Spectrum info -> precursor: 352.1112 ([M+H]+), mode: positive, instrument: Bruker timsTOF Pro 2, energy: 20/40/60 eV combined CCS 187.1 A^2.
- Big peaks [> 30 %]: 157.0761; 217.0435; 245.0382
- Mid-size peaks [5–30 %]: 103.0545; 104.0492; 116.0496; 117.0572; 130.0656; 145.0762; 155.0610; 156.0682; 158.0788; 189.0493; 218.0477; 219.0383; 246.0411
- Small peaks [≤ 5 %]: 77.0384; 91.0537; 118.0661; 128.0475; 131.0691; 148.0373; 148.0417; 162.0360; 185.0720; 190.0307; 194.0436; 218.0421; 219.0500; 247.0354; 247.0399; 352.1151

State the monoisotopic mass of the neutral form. 351.1041. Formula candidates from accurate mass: C19H17N3O2S (-0.6 ppm), C12H14FN9OS (+3.8 ppm), C9H20F2N3O7P (+9.2 ppm), C14H14F5N3O2 (+9.4 ppm); 93 CHNOPSFCl formulas within 10 ppm. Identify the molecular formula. C19H17N3O2S. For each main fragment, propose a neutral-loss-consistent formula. 245.0382 C12H9N2O2S+; 217.0435 C11H9N2OS+; 189.0493 C10H9N2S+; 145.0762 C9H9N2+; 130.0656 C9H8N+. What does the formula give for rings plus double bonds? 13. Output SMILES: Cc1cccc(NC(=O)CSc2nccn(-c3ccccc3)c2=O)c1.
